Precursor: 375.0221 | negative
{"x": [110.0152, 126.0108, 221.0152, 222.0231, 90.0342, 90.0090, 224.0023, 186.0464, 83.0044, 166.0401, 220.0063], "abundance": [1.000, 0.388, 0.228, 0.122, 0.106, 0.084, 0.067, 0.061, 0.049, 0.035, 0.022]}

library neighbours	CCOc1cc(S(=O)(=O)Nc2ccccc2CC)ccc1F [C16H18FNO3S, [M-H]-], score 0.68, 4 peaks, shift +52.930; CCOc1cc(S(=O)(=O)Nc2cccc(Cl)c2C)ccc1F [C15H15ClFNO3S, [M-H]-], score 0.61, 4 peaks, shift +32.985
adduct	[M-H]-
neutral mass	376.0294
formula	C17H11Cl2FN4O
fragments	222.0231 C10H6ClFN3-, 186.0464 C10H5FN3-
smiles	O=C(Nc1ccccc1Cl)c1ccc(Nc2nc(Cl)ncc2F)cc1
instrument	Orbitrap ID-X
collision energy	NCE 60%
